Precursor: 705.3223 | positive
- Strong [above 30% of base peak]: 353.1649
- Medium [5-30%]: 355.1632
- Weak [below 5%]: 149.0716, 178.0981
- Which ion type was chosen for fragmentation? [2M+H]+
- Which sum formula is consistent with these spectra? C16H24N4O3S
- Main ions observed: 149.0716 C8H9N2O+
- Can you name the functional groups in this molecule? amide, sulfonamide, pyridine
- Give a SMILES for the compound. CN(C)c1ccc(C(=O)N2CC(S(=O)(=O)NC3CCCC3)C2)cn1
- Instrument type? Bruker timsTOF Pro 2
- Which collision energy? 20/40/60 eV combined
- CCS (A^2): 259.2
